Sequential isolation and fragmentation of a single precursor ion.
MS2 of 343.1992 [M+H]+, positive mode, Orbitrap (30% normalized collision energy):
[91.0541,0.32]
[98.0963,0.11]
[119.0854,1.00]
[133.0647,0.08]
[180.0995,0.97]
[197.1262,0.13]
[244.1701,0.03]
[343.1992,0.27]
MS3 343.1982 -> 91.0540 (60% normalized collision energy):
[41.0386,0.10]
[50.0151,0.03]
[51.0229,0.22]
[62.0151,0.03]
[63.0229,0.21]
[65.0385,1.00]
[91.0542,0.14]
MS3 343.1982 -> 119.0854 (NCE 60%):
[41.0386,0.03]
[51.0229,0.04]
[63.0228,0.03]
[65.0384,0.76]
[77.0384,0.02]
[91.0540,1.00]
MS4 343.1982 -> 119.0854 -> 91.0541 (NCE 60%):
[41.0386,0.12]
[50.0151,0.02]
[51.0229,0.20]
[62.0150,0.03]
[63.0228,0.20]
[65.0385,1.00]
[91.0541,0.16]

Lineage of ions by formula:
C18H26F3N2O+ -(C11H19F3N2O)-> C7H7+
C18H26F3N2O+ -(C9H15F3N2O)-> C9H11+ -(C2H4)-> C7H7+
{"formula": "C18H25F3N2O", "smiles": "CCC(C(=O)NCC1CCN(CC(F)(F)F)CC1)c1ccccc1"}
